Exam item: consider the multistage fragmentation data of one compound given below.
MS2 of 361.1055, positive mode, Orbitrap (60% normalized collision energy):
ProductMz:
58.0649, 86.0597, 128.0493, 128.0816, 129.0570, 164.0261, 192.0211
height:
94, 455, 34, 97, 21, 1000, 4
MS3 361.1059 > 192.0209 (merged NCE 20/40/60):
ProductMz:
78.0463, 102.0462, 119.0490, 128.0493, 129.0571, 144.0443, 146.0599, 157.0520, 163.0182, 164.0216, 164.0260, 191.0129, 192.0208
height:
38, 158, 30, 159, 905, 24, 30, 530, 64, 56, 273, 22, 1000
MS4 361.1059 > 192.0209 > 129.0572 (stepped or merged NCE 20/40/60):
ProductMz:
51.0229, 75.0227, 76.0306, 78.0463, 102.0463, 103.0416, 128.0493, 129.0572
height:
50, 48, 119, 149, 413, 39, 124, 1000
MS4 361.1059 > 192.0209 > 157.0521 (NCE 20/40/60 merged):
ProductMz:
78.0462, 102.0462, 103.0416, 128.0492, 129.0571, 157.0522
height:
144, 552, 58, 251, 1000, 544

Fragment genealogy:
C17H18ClN4O3+ -(C7H11N3O2)-> C10H7ClNO+ -(CClO)-> C9H7N+
C17H18ClN4O3+ -(C7H11N3O2)-> C10H7ClNO+ -(Cl)-> C10H7NO+
1. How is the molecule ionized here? [M+H]+
2. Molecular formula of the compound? C17H17ClN4O3
3. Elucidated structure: O=C(Cc1c[nH]c2ccc(Cl)cc12)N1CCOC(c2noc(C)n2)C1
